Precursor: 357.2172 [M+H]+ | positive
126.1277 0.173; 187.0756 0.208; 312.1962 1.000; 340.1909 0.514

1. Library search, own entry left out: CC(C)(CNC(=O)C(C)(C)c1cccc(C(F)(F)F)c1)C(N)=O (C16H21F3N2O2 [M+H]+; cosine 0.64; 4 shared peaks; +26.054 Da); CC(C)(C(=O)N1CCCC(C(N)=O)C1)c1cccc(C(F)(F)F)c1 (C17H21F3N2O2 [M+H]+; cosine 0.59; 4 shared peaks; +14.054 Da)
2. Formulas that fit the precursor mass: C21H28N2O3 (-0.2 ppm), C18H29FN2O4 (-3.4 ppm), C19H33O4P (-4.8 ppm); 20 CHNOPSFCl formulas within 5 ppm
3. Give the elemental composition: C21H28N2O3
4. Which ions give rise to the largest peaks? 340.1909 C21H26NO3+; 312.1962 C20H26NO2+; 187.0756 C12H11O2+; 126.1277 C8H16N+
5. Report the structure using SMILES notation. CC1(C)CCC(NC(=O)C2CC23CCOc2ccccc23)(C(N)=O)CC1
6. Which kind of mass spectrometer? Orbitrap ID-X
7. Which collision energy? NCE 15
